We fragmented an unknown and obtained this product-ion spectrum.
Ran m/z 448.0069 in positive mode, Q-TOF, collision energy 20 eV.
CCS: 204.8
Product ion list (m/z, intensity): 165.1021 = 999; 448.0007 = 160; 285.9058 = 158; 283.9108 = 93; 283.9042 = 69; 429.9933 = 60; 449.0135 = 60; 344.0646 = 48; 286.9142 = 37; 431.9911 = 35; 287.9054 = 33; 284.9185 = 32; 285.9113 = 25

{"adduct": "[M+H]+", "precursor_ion": "C19H16BrClN3O3+", "neutral_losses": "H2O (water) to 429.9933", "formula": "C19H15BrClN3O3", "rdbe": "13", "smiles": "c1cc(C(=O)NCC)ccc1NC(=O)c1c[nH]c2c(Cl)cc(Br)cc2c1=O"}
